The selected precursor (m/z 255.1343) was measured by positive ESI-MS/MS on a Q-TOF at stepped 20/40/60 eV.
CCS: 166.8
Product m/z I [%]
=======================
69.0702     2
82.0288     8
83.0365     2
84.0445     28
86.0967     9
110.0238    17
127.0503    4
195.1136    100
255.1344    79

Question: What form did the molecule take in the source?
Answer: [M+H]+
Question: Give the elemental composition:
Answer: C12H18N2O4
Question: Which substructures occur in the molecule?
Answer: ester, amide, methoxy
Question: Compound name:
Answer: methyl (2S)-3,3-dimethyl-2-[(4-methyl-1,3-oxazol-5-yl)formamido]butanoate
Question: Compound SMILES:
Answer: COC(=O)C(NC(=O)c1ocnc1C)C(C)(C)C
